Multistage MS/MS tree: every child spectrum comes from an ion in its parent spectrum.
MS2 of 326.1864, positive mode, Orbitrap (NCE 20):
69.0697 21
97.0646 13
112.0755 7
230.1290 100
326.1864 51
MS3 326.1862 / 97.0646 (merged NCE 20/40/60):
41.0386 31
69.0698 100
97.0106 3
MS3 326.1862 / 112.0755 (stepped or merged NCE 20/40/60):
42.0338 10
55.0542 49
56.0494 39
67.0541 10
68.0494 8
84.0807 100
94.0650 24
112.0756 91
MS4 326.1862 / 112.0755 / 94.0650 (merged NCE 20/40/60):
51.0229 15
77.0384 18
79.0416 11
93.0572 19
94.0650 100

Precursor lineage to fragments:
C19H24N3O2+, minus C13H15N3O gives C6H9O+
C19H24N3O2+, minus C13H14N2O gives C6H10NO+, minus H2O gives C6H8N+
Adduct	[M+H]+
Formula	C19H23N3O2
Smiles	O=C(C1CCCC1)N1CCC(c2noc(-c3ccccc3)n2)CC1
Name	1-CYCLOPENTANECARBONYL-4-(5-PHENYL-1,2,4-OXADIAZOL-3-YL)PIPERIDINE
